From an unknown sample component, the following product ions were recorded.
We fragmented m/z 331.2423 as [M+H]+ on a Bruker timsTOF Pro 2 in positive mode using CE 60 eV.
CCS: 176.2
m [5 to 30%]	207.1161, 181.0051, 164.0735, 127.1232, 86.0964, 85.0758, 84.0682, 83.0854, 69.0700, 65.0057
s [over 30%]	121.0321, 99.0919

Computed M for [M+H]+: 331.2423 - 1.0073 = 330.2350
10 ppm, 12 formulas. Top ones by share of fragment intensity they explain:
C15H28F2N6 +2.0 ppm, 92%
C17H34N2O2S +2.8 ppm, 95%
C17H31FN2O3 +9.5 ppm, 49%
Of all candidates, C17H34N2O2S explains the product ions best (+2.8 ppm, RDBE 2).
Sub-formulas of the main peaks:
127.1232 C7H15N2+, loss of C10H20O2S
121.0321 C4H9O2S+, loss of C13H26N2
99.0919 C5H11N2+, loss of C12H24O2S
86.0964 C5H12N+, loss of C12H23NO2S
85.0758 C4H9N2+, loss of C13H26O2S
83.0854 C6H11+, loss of C11H24N2O2S
69.0700 C5H9+, loss of C12H26N2O2S
Annotation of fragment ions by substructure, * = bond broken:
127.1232 *CCCN1CCN(*)CC1
121.0321 *CCCS(C)(=O)=O
99.0919 *CN1CCN(*)CC1
85.0758 *N1CCN(*)CC1
The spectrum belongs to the C17H34N2O2S compound C1CN(CCCS(C)(=O)=O)CCN1C1CCC(C(C)C)CC1.
